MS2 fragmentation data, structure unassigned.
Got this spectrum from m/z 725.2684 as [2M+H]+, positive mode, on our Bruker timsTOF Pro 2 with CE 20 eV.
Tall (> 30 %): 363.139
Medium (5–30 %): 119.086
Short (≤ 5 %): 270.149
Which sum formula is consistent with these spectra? C18H22N2O4S. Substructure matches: amide, sulfonamide, benzene ring, furan. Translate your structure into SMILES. c1cc(CN(C(=O)c2coc(S(=O)(=O)NC)c2)C2CC2)ccc1CC.
